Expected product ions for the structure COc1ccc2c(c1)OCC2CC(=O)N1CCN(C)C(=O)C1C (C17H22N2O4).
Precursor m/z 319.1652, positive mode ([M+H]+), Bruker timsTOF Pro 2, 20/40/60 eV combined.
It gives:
77.0387 | 0.045
78.0466 | 0.032
86.0602 | 0.032
91.0547 | 0.054
100.0765 | 0.035
121.0651 | 0.810
127.0871 | 0.026
129.1026 | 0.215
149.0606 | 1.000
163.0761 | 0.037
171.1135 | 0.066
191.0710 | 0.047
195.1134 | 0.142
248.1286 | 0.021
319.1666 | 0.149
Ion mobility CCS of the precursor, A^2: 172.1
